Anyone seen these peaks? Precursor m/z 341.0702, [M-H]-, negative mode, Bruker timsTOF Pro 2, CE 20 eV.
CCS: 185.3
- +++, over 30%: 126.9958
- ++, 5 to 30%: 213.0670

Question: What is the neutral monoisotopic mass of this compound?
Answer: 342.0771
Question: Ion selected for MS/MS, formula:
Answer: C18H14ClN2O3-
Question: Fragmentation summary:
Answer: 213.0670 C12H9N2O2-, 126.9958 C6H4ClO-
Question: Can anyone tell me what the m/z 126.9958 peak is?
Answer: C6H4ClO-
Question: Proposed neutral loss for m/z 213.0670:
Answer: C6H5ClO
Question: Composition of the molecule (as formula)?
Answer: C18H15ClN2O3
Question: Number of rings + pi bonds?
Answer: 12
Question: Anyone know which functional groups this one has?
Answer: amide; benzene ring; pyridine; aryl chloride
Question: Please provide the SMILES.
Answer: O=C(NCCOc1cccc(Cl)c1)c1cc2ccccc2c(=O)[nH]1
